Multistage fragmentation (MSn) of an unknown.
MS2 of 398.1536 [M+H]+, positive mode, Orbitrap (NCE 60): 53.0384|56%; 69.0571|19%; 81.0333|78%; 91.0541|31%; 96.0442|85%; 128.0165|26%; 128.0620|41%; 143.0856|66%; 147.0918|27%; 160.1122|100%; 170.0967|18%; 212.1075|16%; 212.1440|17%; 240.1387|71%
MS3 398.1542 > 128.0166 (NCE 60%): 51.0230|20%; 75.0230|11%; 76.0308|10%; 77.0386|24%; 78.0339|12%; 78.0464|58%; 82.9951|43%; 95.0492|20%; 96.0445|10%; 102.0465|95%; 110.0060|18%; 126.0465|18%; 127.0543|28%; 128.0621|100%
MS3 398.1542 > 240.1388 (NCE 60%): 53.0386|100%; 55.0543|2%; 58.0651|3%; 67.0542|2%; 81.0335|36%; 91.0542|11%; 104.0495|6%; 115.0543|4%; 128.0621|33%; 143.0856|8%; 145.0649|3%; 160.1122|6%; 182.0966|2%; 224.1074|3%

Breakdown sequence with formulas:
C21H24N3O3S+ -(C5H6N2O2S)-> C16H18NO+
1. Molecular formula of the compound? C21H23N3O3S
2. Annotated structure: CC(C)c1oc(C2CCCN2S(=O)(=O)c2ccccn2)nc1-c1ccccc1
